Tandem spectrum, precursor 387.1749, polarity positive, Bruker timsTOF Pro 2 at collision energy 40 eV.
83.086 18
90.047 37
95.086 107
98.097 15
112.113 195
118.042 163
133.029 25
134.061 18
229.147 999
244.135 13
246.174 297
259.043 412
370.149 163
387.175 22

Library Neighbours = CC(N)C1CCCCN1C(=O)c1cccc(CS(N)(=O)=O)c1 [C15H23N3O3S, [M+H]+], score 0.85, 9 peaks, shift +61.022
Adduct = [M+H]+
Neutral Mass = 386.1664
Formula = C21H26N2O3S
Fragments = 259.043 C14H11O3S+; 246.174 C15H22N2O+; 229.147 C15H19NO+
Smiles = CC1CCCN(C(=O)c2cccc(CS(=O)(=O)c3ccccc3)c2)C1CN
